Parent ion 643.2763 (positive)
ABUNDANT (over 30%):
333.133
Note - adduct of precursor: [2M+Na]+
Which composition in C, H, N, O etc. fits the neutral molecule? C17H18N4O2
Index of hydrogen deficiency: 11
Instrument: Bruker timsTOF Pro 2
Energy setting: 20 eV
CCS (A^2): 262.2
